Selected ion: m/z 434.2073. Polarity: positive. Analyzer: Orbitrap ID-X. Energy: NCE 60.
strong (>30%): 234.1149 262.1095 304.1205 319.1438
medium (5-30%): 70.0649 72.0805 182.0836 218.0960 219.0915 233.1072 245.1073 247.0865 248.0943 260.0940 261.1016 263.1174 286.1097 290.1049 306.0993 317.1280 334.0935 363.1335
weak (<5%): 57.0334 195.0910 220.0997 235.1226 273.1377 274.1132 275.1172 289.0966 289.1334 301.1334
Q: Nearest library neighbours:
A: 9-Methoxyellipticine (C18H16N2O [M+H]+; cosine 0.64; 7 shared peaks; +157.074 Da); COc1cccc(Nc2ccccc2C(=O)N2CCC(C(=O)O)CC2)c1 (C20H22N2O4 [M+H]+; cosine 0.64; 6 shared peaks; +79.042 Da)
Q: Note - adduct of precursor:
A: [M+H]+
Q: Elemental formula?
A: C25H27N3O4
Q: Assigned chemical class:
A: Alkaloids and derivatives > Camptothecins
Q: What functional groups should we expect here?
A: lactone; alcohol; secondary amine; benzene ring; pyridine
Q: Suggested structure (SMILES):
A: CCC1(O)C(=O)OCc2c1cc1n(c2=O)Cc2c-1nc1ccccc1c2CCNC(C)C
Q: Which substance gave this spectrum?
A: Belotecan
